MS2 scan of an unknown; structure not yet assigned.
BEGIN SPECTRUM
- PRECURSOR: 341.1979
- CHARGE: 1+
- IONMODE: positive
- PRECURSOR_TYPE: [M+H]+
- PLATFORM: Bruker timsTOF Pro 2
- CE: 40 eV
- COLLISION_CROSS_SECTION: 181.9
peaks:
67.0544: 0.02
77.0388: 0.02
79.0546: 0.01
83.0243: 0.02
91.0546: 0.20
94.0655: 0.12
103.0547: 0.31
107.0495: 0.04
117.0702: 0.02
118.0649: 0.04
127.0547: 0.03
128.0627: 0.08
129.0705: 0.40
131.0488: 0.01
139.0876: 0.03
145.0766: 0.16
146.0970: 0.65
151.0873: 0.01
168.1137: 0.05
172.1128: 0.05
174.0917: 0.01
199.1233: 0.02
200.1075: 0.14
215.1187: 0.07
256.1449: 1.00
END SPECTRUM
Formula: C19H24N4O2
Smiles: N(C(=O)C(c1ccccc1)N1CCCC(c2nc(C)no2)C1)C1CC1
